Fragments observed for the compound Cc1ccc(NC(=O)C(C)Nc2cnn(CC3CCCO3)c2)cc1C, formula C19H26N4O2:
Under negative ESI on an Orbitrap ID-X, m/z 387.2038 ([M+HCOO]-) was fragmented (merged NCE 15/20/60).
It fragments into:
strong (>30%): 44.998 120.082 341.198
